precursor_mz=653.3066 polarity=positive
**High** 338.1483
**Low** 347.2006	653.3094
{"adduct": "[2M+Na]+", "formula": "C17H21N3O3", "precursor_ion": "C34H42N6NaO6+", "instrument": "Bruker timsTOF Pro 2", "collision_energy": "20 eV", "ccs": "265.0"}
